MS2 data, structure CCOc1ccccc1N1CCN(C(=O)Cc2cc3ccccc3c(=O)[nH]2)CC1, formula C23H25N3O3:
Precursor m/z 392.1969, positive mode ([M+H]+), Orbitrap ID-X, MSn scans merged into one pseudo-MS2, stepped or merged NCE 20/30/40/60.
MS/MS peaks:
Major [over 30%]: 207.1492 [C12H19N2O+] 158.0599 [C10H8NO+]. Moderate [5 to 30%]: 392.1966 [C23H26N3O3+] 186.0550 [C11H8NO2+] 136.0756 [C8H10NO+] 164.1069 [C10H14NO+] 103.0541 [C8H7+] 120.0443 [C7H6NO+].
